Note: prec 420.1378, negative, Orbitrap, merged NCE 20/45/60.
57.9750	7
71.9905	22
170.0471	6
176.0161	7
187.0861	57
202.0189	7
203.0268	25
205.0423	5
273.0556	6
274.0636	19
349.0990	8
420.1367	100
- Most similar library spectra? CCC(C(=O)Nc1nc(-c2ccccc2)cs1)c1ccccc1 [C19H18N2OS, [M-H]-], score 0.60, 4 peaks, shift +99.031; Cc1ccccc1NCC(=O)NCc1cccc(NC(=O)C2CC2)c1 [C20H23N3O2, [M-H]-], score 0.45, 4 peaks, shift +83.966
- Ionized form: [M-H]-
- State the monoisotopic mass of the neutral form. 421.1460
- Candidate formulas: C24H16FN7 (-0.1 ppm), C12H23ClF3N7O4 (-0.3 ppm), C23H23N3O3S (-2.2 ppm), C31H19NO (-3.8 ppm), C16H30Cl2FNO6 (+3.9 ppm); 88 CHNOPSFCl formulas within 5 ppm
- MolecularFormula: C23H23N3O3S
- SMILES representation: CCN1C(=O)COc2ccc(-c3csc(NC(=O)CCc4ccc(C)cc4)n3)cc21
